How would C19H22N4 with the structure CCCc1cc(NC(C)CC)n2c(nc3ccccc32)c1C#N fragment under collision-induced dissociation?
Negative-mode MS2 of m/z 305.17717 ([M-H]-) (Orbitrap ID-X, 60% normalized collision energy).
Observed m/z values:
- INTENSE [30-100%]: 206.07194 / 220.08768
- MODERATE [5-30%]: 156.05641 / 194.08475 / 208.08773 / 221.09551 / 233.08308 / 275.13013 / 305.17711
- FAINT [0-5%]: 193.06377 / 219.06730 / 249.11419
